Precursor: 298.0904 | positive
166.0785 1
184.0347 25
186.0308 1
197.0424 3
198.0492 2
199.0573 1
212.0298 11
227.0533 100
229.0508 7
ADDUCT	[M+H-NH3]+
NEUTRAL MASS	314.1089
FORMULA	C17H18N2O2S
FRAGMENTS	227.0533 C14H11OS+; 212.0298 C13H8OS+; 197.0424 C13H9S+; 184.0347 C12H8S+
GROUPS	amide, benzene ring
SMILES	Cc1ccc(C(=O)NC(C)C(N)=O)c(Sc2ccccc2)c1
NAME	(2S)-2-{[4-methyl-2-(phenylsulfanyl)phenyl]formamido}propanamide
INSTRUMENT	Bruker timsTOF Pro 2
COLLISION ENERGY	40 eV
CCS	165.4
